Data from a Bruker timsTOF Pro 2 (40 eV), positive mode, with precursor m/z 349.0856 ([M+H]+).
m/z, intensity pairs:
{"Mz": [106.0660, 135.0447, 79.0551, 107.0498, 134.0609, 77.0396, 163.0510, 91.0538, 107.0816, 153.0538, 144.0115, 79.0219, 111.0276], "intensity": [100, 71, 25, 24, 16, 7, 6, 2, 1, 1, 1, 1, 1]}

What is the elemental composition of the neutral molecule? C16H16N2O5S
What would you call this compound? 4-{[carbamoyl(phenyl)methyl]sulfamoyl}-3-methylbenzoic acid
Structural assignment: Cc1cc(C(=O)O)ccc1S(=O)(=O)NC(C(N)=O)c1ccccc1
